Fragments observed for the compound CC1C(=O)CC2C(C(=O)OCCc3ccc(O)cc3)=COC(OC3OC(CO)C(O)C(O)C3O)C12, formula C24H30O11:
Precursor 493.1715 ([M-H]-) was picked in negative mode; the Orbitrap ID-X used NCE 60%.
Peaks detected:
59.0133|0.12 "C2H3O2-",68.9976|0.09 "C3HO2-",69.0340|0.04 "C4H5O-",71.0133|0.07 "C3H3O2-",87.0082|1.00 "C3H3O3-",89.0239|0.04 "C3H5O3-",101.0241|0.02 "C4H5O3-",111.0087|0.02 "C5H3O3-",113.0239|0.07 "C5H5O3-",121.0653|0.09 "C8H9O-",123.0446|0.31 "C7H7O2-",149.0601|0.25 "C9H9O2-",167.0706|0.22 "C9H11O3-",193.0499|0.08 "C10H9O4-",207.0650|0.05 "C11H11O4-",211.0608|0.04 "C10H11O5-"
